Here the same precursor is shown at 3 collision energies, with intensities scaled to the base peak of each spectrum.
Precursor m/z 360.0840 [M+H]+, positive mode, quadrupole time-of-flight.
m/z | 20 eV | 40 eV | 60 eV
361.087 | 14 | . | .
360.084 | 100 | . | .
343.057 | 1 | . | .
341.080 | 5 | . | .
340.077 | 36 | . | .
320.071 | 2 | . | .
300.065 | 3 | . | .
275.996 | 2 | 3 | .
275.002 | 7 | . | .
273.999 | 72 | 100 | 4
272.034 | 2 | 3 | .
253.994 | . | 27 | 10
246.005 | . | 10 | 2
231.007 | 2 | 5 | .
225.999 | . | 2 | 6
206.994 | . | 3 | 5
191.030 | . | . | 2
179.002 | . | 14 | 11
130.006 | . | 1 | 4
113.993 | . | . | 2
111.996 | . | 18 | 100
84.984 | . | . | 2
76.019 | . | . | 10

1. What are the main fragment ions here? 340.077 C14H13ClF2N5O+; 273.999 C10H4ClF3N3O+; 253.994 C10H3ClF2N3O+
2. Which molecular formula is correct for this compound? C14H13ClF3N5O
3. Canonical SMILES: FC(F)(F)c1c(C(=O)N2CCC(N)C2)cnn1-c1ncccc1Cl
